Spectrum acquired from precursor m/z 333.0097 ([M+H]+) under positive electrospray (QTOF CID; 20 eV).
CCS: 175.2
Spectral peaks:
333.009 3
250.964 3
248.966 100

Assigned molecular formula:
C12H9BrN6O
Determine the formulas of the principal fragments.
248.966 C10H6BrN2O+
Predicted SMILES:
O=C(Nc1nnc[nH]1)c1cnn(-c2ccc(Br)cc2)c1
